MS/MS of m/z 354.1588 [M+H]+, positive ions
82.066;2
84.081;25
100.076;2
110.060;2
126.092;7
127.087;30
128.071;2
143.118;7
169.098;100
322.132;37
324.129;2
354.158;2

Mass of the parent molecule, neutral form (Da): 353.1506. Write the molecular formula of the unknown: C17H24ClN3O3. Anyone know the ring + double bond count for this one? 7. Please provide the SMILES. C1CCC(NC(C)=O)CN1C(=O)NCC(OC)c1ccc(Cl)cc1. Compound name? N-[2-(4-chlorophenyl)-2-methoxyethyl]-3-acetamidopiperidine-1-carboxamide. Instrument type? Bruker timsTOF Pro 2. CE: 20/40/60 eV combined. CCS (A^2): 178.8.
